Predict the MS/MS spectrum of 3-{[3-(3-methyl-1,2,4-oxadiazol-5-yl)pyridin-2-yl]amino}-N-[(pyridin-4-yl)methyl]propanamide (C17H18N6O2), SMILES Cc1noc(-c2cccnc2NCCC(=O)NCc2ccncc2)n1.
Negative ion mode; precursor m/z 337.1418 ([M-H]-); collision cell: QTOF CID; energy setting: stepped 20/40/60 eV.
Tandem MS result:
Large [above 30% of base peak]: 149.0727 [C8H9N2O-],337.1428 [C17H17N6O2-]. Medium [5-30%]: 78.0357 [C5H4N-],92.0509 [C6H6N-],132.0567 [C7H6N3-],161.0725 [C9H9N2O-],175.0626 [C8H7N4O-]. Small [below 5%]: 107.0609 [C6H7N2-],120.0443 [C7H6NO-],133.0398 [C7H5N2O-],148.0511 [C7H6N3O-],160.0390.
